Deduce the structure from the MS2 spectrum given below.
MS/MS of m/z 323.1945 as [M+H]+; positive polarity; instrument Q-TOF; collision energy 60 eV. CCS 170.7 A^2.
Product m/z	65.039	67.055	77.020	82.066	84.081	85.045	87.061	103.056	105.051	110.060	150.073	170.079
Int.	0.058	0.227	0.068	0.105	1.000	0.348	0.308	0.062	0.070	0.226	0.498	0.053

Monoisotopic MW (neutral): 322.1868. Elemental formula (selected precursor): C15H26F3N2O2+. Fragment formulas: 150.073 C6H10F2NO+, 110.060 C6H8NO+, 105.051 C5H7F2+, 87.061 C5H8F+, 85.045 C5H6F+, 84.081 C5H10N+, 82.066 C5H8N+, 67.055 C5H7+. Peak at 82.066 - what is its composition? C5H8N+. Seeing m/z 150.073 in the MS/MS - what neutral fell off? C9H16FNO. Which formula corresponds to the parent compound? C15H25F3N2O2. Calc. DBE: 3. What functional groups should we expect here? amide, alcohol, tertiary amine, pyrrolidine, trifluoromethyl. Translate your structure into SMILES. CC(C)(CC(=O)NC1CCCC1N1CCC(O)C1)C(F)(F)F.
